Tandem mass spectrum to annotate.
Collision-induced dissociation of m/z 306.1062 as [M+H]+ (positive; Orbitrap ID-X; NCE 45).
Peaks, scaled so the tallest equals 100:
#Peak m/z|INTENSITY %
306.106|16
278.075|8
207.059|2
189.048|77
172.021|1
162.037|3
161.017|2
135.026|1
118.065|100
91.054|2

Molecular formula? C18H15N3S
2D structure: N#Cc1c(N=Cc2c[nH]c3ccccc23)sc2c1CCCC2
